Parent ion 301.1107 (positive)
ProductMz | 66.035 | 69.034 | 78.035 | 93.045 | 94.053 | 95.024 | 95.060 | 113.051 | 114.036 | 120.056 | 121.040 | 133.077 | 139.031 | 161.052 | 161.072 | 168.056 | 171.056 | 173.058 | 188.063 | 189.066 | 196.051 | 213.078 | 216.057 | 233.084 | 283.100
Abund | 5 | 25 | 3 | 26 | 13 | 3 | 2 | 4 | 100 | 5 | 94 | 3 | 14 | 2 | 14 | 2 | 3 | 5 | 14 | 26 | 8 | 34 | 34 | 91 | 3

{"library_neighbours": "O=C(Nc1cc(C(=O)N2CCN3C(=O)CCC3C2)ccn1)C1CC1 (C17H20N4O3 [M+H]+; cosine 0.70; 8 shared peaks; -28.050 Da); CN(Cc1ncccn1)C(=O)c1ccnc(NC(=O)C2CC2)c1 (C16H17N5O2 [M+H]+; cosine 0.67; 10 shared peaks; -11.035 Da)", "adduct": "[M+H]+", "candidate_formulas": "C15H13FN4O2 (+3.9 ppm), C13H23Cl2FO2 (-8.3 ppm), C11H22Cl2N2O3 (+8.9 ppm); 44 CHNOPSFCl formulas within 10 ppm", "formula": "C15H13FN4O2", "fragments": "233.084 C11H10FN4O+, 216.057 C11H7FN3O+, 121.040 C6H5N2O+", "smiles": "C1(C(=O)Nc2cc(C(=O)Nc3ccncc3F)ccn2)CC1", "instrument": "Bruker timsTOF Pro 2", "collision_energy": "40 eV"}
